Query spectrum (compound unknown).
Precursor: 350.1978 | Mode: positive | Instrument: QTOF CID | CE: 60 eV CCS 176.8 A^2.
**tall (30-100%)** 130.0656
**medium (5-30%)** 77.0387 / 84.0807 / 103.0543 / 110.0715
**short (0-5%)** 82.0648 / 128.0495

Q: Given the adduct [M+H]+, what is the neutral mass? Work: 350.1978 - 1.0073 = 349.1905 Da.
Elemental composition C20H23N5O (+0.8 ppm, RDBE 12), picked from 31 formulas within 10 ppm.
Main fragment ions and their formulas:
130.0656 C9H8N+, loss of C11H16N4O; indolylmethyl (quinolinium)
110.0715 C5H8N3+, loss of C15H16N2O
84.0807 C5H10N+, loss of C15H14N4O; tetrahydropyridinium (piperidine type)
77.0387 C6H5+, loss of C14H19N5O; phenyl
Fragment-to-structure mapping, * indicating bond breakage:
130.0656 *Cc1c[nH]c2ccccc12
110.0715 *Nc1ccc(C)nn1
84.0807 *C1CCN(*)CC1
What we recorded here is 2-(1H-indol-3-yl)-1-{4-[(6-methylpyridazin-3-yl)amino]piperidin-1-yl}ethan-1-one, with formula C20H23N5O and SMILES Cc1ccc(NC2CCN(C(=O)Cc3c[nH]c4ccccc34)CC2)nn1.
